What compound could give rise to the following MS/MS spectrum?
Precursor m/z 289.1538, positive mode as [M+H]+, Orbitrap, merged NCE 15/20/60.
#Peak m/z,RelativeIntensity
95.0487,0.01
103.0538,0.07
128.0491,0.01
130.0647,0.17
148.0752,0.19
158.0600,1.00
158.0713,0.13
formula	C16H20N2O3
smiles	CCC(C)C(NC(=O)c1ccc2c(ccn2C)c1)C(=O)O
